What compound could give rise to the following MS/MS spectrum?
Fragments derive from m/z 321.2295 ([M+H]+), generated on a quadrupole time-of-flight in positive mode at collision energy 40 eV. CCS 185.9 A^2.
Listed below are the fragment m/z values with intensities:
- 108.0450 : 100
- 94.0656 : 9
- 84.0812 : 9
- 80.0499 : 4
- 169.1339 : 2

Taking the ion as [M+H]+, the neutral mass is 321.2295 - 1.0073 = 320.2222 Da.
Formula: C17H28N4O2, +3.1 ppm, RDBE 6 (one of 12 candidates at 10 ppm).
How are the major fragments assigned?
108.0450 C6H6NO+, loss of C11H23N3O
94.0656 C6H8N+, loss of C11H21N3O2
84.0812 C5H10N+, loss of C12H19N3O2; tetrahydropyridinium (piperidine type)
80.0499 C5H6N+, loss of C12H23N3O2
The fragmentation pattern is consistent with CC(C)NC(=O)CN(C)C1CCN(C(=O)c2cccn2C)CC1, formula C17H28N4O2.
